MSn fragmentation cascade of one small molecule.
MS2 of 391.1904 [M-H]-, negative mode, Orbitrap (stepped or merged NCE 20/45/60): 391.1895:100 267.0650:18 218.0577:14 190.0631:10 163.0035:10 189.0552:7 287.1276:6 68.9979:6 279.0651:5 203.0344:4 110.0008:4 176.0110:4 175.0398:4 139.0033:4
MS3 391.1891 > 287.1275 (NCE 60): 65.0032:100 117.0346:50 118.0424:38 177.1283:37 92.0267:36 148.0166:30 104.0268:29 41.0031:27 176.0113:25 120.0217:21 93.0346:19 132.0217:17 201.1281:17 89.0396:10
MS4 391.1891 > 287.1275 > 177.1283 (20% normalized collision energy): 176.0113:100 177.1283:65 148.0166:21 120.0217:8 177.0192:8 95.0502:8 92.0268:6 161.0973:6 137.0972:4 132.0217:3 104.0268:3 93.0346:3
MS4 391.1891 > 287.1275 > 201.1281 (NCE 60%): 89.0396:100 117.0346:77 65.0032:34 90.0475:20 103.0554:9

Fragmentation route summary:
C25H27O4- -(C8H8)-> C17H19O4- -(C3H2O3)-> C14H17O-
Q: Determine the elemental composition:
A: C25H28O4
Q: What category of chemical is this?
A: Phenylpropanoids and polyketides > Flavonoids > Flavans
Q: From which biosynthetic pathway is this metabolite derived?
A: Shikimates and Phenylpropanoids / Flavonoids / Flavanones
Q: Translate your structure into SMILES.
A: CC(C)=CCCC(C)=CCc1c(O)cc(O)c2c1OC(c1ccccc1)CC2=O
Q: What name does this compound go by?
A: 8-[(2E)-3,7-dimethylocta-2,6-dienyl]-5,7-dihydroxy-2-phenyl-2,3-dihydrochromen-4-one
